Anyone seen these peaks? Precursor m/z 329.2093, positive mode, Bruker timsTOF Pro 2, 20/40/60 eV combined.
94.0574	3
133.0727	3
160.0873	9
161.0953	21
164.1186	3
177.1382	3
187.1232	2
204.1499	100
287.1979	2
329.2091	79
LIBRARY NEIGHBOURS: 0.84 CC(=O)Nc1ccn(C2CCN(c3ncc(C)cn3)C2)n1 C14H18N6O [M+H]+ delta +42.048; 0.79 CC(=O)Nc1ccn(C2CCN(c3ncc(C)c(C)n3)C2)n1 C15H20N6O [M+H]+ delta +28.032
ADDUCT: [M+H]+
CANDIDATE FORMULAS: C17H24N6O (+2.6 ppm), C13H30ClFN4O2 (-6.4 ppm), C12H24F4N6 (+6.6 ppm); 25 CHNOPSFCl formulas within 10 ppm
FORMULA: C17H24N6O
SMILES: CCCCc1cc(N2CCC(n3ccc(NC(C)=O)n3)C2)ncn1
